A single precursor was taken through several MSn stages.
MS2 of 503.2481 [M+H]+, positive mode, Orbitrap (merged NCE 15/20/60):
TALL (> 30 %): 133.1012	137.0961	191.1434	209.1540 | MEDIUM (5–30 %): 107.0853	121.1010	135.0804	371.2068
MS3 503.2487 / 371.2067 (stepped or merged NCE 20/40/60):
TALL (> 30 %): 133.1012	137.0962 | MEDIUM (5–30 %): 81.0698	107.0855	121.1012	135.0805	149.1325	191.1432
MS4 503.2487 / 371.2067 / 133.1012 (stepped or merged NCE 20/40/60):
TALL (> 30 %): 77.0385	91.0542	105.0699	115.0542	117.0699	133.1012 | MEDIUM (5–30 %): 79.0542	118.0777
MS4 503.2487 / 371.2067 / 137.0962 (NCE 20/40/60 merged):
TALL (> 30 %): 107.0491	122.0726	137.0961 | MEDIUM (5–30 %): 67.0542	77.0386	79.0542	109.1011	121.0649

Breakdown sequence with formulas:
C24H39O11+, minus C5H8O4 gives C19H31O7+, minus C9H18O7 gives C10H13+
C24H39O11+, minus C5H8O4 gives C19H31O7+, minus C10H18O6 gives C9H13O+
Which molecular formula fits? C24H38O11. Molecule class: Fatty Acyls / Fatty acyl glycosides. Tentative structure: CC1=CC(=O)CC(C)(C)C1C=CC(C)OC1OC(COC2OCC(O)C(O)C2O)C(O)C(O)C1O. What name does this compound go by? Eriojaposide A.
